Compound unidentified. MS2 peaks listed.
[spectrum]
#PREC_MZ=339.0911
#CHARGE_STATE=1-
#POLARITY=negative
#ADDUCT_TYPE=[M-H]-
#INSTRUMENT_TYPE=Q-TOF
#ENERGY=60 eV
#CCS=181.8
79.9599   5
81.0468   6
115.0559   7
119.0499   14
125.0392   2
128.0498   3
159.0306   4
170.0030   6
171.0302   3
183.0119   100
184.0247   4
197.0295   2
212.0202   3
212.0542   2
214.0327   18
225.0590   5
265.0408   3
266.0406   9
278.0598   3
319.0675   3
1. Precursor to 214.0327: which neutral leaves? C5H7N3O
2. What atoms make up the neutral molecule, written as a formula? C17H16N4O2S
3. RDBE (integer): 12
4. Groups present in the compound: amide; benzene ring; thiophene; pyrazole
5. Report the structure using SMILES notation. Cc1sc(NC(=O)c2ccnn2C)c(C(N)=O)c1-c1ccccc1
